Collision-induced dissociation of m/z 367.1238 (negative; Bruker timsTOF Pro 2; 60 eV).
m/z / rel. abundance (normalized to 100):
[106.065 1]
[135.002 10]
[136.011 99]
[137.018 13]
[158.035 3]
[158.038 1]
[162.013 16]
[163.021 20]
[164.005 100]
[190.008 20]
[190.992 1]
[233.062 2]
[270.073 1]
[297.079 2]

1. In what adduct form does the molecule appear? [M-H]-
2. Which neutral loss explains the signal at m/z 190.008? C11H15NO
3. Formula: C19H20N4O2S
4. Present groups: amide; benzene ring; pyridine; thiazole
5. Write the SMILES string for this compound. CCCC(=O)Nc1nc2ccc(NC(=O)Cc3cnccc3C)cc2s1
